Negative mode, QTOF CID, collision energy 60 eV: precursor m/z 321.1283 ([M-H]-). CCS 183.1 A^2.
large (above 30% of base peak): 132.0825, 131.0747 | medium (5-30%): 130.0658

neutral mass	322.1351
formula	C16H22N2O3S
fragments	132.0825 C9H10N-; 131.0747 C9H9N-; 130.0658 C9H8N-
smiles	C(#N)C(C)(C)c1ccc(NS(=O)(=O)CC2CCCCO2)cc1
